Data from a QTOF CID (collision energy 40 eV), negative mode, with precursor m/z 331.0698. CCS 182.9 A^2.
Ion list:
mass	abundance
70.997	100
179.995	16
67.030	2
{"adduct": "[M-H]-", "neutral_mass": "332.0766", "formula": "C15H16N4OS2", "smiles": "Cc1nc(-c2ccsc2)sc1C(=O)NC(C)Cn1ccnc1"}
